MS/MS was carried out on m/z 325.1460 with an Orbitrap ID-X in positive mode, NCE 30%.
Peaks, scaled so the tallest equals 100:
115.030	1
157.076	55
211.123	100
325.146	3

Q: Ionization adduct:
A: [M+H]+
Q: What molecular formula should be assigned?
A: C18H17FN4O
Q: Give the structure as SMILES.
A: Fc1cnc(OC2CCN(c3ccc4ccccc4n3)CC2)nc1
